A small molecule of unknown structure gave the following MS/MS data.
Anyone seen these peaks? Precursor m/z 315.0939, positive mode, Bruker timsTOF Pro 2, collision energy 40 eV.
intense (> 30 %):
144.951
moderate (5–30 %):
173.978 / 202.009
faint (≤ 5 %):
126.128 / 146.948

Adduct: [M+H]+
Formula: C14H19ClN2O2S
Groups: amide; lactam; thiophene; aryl chloride
Smiles: CC(C)CC1C(=O)NCCCN1C(=O)c1cc(Cl)cs1
